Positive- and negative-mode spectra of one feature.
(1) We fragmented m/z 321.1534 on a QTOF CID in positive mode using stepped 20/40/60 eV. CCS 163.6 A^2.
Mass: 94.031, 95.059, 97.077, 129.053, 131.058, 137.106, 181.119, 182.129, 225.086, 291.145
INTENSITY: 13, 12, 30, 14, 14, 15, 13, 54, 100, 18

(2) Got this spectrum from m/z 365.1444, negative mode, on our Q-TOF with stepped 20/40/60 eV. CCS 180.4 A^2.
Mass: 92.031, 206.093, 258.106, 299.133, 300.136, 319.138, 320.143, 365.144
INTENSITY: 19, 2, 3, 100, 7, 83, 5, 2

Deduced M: 320.1461 from 321.1534 as [M+H]+; 320.1462 from 365.1444 as [M+HCOO]-.
{"formula": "C13H19F3N4O2", "fragments": "from the [M+HCOO]- precursor, 319.138 C13H18F3N4O2-; 299.133 C13H17F2N4O2-; 92.031 C3H4F2N-", "smiles": "Cc1c(C2OCCC2NC(=O)NC(C)C(F)(F)F)cnn1C", "name": "1-[(2R,3S)-2-(1,5-dimethyl-1H-pyrazol-4-yl)oxolan-3-yl]-3-[(2S)-1,1,1-trifluoropropan-2-yl]urea"}
